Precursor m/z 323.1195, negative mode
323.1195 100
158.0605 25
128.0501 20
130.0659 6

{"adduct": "[M-H]-", "neutral_mass": "324.1274", "candidate_formulas": "C12H25N2O4PS (-1.5 ppm), C19H17FN2O2 (-1.9 ppm), C13H25ClN2O3S (-2.1 ppm), C14H26ClO4P (+3.2 ppm); 27 CHNOPSFCl formulas within 5 ppm", "formula": "C19H17FN2O2", "fragments": "158.0605 C10H8NO-, 130.0659 C9H8N-, 128.0501 C9H6N-", "groups": "amide, methoxy, benzene ring, pyridine, aryl fluoride", "smiles": "COc1ccc2nccc(C(=O)NCCc3ccc(F)cc3)c2c1", "instrument": "Orbitrap ID-X", "collision_energy": "NCE 20%"}
